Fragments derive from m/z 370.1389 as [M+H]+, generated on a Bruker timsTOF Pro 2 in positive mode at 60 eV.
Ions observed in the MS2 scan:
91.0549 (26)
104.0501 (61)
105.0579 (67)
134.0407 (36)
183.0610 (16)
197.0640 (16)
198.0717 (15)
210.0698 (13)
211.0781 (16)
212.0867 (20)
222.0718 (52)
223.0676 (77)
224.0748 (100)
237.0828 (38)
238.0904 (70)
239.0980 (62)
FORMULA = C20H20FN3OS
SMILES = Cc1c(NCc2cc(F)ccc2C#N)cccc1C(=O)N1CCSCC1
